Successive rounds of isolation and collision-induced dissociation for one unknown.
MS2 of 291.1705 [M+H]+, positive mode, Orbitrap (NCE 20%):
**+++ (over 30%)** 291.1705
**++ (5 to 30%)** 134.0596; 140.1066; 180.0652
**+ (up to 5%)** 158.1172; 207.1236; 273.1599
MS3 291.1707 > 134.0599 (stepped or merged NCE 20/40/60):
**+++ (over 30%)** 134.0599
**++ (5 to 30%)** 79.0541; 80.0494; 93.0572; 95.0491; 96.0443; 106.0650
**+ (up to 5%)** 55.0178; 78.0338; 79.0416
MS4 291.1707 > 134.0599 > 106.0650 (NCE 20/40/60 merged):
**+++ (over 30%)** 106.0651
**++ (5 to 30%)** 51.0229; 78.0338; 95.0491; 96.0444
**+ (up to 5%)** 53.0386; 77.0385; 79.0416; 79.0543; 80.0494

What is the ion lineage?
C16H23N2O3+ -(C8H15NO2)-> C8H8NO+ -(CO)-> C7H8N+
{"formula": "C16H22N2O3", "smiles": "O=C(O)CCC1CCCN(C(=O)CCc2cccnc2)C1"}
